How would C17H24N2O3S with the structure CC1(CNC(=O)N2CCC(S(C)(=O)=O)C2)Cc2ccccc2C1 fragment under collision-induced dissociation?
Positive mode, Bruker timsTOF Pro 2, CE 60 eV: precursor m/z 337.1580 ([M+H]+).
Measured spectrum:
BEGIN PEAKS
68.0507/10% = C4H6N+
70.0660/100% = C4H8N+
81.0013/9% = CH5O2S+
91.0550/49% = C7H7+
105.0706/29% = C8H9+
115.0549/33% = C9H7+
117.0705/55% = C9H9+
121.0326/36% = C4H9O2S+
128.0628/46% = C10H8+
130.0780/23% = C10H10+
143.0862/24% = C11H11+
145.1017/21% = C11H13+
150.0589/72% = C5H12NO2S+
END PEAKS
Ion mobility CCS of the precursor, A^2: 173.9
